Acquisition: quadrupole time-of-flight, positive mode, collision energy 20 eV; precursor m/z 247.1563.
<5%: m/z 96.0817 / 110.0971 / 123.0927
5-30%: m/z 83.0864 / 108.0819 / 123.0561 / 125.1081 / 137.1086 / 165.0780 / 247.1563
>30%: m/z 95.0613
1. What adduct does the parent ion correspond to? [M+H]+
2. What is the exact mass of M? 246.1481
3. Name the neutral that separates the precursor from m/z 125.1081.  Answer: C6H6N2O
4. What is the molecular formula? C13H18N4O
5. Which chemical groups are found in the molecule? pyrazole
6. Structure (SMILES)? Cc1ccn(Cc2nc(C(C)C3(C)CC3)no2)n1
7. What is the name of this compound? 5-[(3-methyl-1H-pyrazol-1-yl)methyl]-3-[1-(1-methylcyclopropyl)ethyl]-1,2,4-oxadiazole
